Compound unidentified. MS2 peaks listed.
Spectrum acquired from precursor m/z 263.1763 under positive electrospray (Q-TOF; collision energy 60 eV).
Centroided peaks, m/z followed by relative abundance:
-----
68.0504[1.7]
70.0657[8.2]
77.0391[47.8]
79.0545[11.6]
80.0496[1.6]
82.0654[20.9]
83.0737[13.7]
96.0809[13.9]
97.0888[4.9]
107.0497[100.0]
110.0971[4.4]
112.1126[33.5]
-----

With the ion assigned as [M+H]+, the free molecule has mass 263.1763 - 1.0073 = 262.1690.
A 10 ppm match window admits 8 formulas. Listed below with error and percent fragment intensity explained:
C8H22N8S +0.8 ppm, 44%
C15H22N2O2 +3.4 ppm, 100%
C10H23ClN6 +6.7 ppm, 77%
C8H19FN8O +9.3 ppm, 44%
The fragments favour C15H22N2O2 (+3.4 ppm; RDBE 6).
Assigned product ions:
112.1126 C7H14N+, loss of C8H9NO2
107.0497 C7H7O+, loss of C8H16N2O
96.0809 C6H10N+, loss of C9H13NO2
82.0654 C5H8N+, loss of C10H15NO2
77.0391 C6H5+, loss of C9H18N2O2; phenyl
With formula C15H22N2O2, the structure that explains the spectrum is C(C(=O)NC1C(C)CCNC1C)c1cccc(O)c1.
Positional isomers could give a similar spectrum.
